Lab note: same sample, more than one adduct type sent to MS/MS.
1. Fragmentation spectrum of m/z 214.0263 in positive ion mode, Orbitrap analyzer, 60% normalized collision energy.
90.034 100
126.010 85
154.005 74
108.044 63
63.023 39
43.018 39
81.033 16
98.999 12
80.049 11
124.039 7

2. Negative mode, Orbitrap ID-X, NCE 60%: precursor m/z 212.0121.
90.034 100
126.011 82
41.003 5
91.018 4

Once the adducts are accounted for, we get 213.0190 from 214.0263 as [M+H]+, 213.0194 from 212.0121 as [M-H]-.
Formula: C9H8ClNO3
Fragments: from the [M-H]- precursor, 126.011 C6H5ClN-, 91.018 C6H3O-, 90.034 C6H4N-, 41.003 C2HO-
Smiles: CC(=O)Nc1c(Cl)cccc1C(=O)O
